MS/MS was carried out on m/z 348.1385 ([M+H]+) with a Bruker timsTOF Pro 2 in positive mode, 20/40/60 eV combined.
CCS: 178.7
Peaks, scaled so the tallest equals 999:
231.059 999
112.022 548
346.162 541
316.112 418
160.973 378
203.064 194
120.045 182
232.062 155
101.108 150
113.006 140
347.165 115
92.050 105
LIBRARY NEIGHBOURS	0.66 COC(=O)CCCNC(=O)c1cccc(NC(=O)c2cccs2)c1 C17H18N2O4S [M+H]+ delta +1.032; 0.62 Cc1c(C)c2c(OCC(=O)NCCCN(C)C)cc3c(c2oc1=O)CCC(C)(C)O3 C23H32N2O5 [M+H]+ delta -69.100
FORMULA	C17H21N3O3S
FRAGMENTS	316.112 C16H18N3O2S+, 231.059 C12H11N2OS+, 203.064 C11H11N2S+, 120.045 C7H6NO+, 112.022 C5H6NS+, 92.050 C6H6N+
SMILES	N1(C(=O)c2cccc(NCc3nc(C)cs3)c2)CCOC(OC)C1
